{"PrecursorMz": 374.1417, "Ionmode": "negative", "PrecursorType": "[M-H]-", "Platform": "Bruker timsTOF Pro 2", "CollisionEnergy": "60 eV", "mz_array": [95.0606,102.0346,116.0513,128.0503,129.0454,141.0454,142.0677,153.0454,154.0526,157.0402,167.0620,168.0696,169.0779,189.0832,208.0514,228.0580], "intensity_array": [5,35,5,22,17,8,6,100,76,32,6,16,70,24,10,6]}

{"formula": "C21H18FN5O", "groups": "amide; benzene ring; pyrazole; aryl fluoride", "smiles": "Cc1cc(C)n(-c2ccc(C(=O)Nc3cnn(-c4ccccc4)c3)cc2F)n1"}
